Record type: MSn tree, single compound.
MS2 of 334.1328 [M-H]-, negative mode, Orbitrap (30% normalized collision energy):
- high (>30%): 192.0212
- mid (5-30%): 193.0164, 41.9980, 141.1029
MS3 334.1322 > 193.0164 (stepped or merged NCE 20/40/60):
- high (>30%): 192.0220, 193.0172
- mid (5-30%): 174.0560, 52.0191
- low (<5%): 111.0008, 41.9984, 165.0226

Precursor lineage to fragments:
C17H21ClN3O2- -(C8H15NO)-> C9H6ClN2O-
{"formula": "C17H22ClN3O2", "smiles": "CC1CCCN(C(=O)NC2CC(=O)N(c3ccc(Cl)cc3)C2)C1"}
